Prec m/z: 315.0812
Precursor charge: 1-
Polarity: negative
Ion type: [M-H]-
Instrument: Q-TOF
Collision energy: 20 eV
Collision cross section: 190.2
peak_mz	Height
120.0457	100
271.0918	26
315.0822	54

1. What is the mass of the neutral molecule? 316.0882
2. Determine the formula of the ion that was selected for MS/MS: C16H15N2O3S-
3. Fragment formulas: 271.0918 C15H15N2OS-; 120.0457 C7H6NO-
4. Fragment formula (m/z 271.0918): C15H15N2OS-
5. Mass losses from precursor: CO2 (carbon dioxide) to 271.0918
6. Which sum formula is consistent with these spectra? C16H16N2O3S
7. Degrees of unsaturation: 10
8. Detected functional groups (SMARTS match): carboxylic acid, amide, benzene ring, thiazole
9. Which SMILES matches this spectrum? Cc1cnc(C(NC(=O)c2ccc(C(=O)O)cc2)C2CC2)s1
